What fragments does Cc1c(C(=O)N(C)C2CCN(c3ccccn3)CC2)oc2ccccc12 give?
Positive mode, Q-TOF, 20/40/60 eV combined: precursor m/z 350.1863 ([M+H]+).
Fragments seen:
HIGH	107.0607 [C6H7N2+] / 161.1078 [C10H13N2+] / 350.1867 [C21H24N3O2+]
MID	78.0337 [C5H4N+] / 133.0765 [C8H9N2+] / 159.0448 [C10H7O2+]
CCS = 187.6
